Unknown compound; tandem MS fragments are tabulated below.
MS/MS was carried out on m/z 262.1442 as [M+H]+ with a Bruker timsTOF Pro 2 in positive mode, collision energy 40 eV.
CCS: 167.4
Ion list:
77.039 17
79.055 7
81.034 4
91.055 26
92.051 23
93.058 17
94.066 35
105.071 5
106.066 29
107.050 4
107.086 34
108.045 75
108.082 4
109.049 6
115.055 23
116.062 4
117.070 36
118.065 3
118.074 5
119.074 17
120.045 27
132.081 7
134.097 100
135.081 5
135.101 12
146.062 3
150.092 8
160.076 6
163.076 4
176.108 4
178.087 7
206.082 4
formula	C15H19NO3
name	2-methyl-2-[4-(pent-4-enamido)phenyl]propanoic acid
smiles	C=CCCC(=O)Nc1ccc(C(C)(C)C(=O)O)cc1
